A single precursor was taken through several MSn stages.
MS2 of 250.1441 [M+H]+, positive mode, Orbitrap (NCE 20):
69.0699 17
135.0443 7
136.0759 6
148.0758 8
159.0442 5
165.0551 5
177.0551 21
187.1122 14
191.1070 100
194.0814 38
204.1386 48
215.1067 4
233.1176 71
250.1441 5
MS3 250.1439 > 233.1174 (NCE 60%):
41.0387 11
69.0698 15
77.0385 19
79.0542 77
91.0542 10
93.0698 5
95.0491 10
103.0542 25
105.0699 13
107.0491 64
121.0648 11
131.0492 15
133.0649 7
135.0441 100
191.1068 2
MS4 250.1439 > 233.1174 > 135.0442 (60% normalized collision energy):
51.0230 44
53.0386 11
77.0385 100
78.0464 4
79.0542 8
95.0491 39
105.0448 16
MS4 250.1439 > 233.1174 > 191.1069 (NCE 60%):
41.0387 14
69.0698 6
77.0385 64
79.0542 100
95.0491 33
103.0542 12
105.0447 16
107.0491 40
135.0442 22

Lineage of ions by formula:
C14H20NO3+ -(H3N)-> C14H17O3+ -(C6H10O)-> C8H7O2+
C14H20NO3+ -(H3N)-> C14H17O3+ -(C2H2O)-> C12H15O2+
{"formula": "C14H19NO3", "class": "Amino acids, peptides, and analogues", "name": "3-dimethylallyl-l-tyrosine", "smiles": "CC(C)=CCc1cc(CC(N)C(=O)O)ccc1O"}
